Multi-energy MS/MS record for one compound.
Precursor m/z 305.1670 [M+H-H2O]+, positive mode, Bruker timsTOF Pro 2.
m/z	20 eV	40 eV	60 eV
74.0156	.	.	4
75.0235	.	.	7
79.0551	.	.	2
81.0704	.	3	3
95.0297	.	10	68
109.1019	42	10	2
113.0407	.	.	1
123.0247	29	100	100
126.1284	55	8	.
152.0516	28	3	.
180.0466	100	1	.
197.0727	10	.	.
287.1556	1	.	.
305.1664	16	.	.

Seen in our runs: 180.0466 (C9H7FNO2+) tops the low-energy scan, 123.0247 (C7H4FO+) tops the high-energy scan.
MS2 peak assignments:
197.0727 C9H10FN2O2+, 180.0466 C9H7FNO2+, 152.0516 C8H7FNO+, 126.1284 C8H16N+, 123.0247 C7H4FO+, 109.1019 C8H13+, 95.0297 C6H4F+
Which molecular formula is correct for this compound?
C17H23FN2O3
Candidate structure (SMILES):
O=C(CNC(=O)c1ccc(F)cc1)NCC1(O)CCCCCC1
